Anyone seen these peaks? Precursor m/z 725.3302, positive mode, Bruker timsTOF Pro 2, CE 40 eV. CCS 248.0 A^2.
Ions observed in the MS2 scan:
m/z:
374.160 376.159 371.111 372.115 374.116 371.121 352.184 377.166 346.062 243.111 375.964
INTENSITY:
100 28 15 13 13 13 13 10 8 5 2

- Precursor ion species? [2M+Na]+
- So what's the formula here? C18H26ClN3O2
- Functional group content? amide, aryl chloride
- Please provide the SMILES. C1CC(C(=O)N(C)Cc2cc(Cl)cn2C)CCC1NC(=O)C1CC1
